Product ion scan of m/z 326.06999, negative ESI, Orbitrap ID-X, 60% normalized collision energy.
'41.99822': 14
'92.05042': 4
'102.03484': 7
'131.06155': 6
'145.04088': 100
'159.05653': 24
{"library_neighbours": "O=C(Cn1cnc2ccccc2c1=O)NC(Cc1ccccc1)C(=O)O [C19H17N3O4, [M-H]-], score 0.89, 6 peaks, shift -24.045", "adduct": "[M-H]-", "formula": "C17H14ClN3O2", "smiles": "O=C(Cn1cnc2ccccc2c1=O)NCc1ccc(Cl)cc1", "name": "N-(4-chlorobenzyl)-2-(4-oxo-3(4H)-quinazolinyl)acetamide"}
